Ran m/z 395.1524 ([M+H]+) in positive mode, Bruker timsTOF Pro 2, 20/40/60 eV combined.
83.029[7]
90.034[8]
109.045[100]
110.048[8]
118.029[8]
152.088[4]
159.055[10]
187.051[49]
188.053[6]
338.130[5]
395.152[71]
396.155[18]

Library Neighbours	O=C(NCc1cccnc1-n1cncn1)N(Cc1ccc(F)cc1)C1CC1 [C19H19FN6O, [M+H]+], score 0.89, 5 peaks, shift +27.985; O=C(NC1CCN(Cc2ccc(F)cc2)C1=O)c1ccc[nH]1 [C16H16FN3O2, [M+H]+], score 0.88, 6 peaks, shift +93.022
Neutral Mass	394.1441
Formula	C21H19FN4O3
Fragments	187.051 C10H7N2O2+; 159.055 C9H7N2O+; 109.045 C7H6F+
Rdbe	14
Groups	amide, lactam, benzene ring, piperazine, aryl fluoride
Smiles	Cc1nnc(-c2cccc(C(=O)N3CCN(Cc4cccc(F)c4)C(=O)C3)c2)o1
Name	1-[(3-fluorophenyl)methyl]-4-[3-(5-methyl-1,3,4-oxadiazol-2-yl)benzoyl]piperazin-2-one
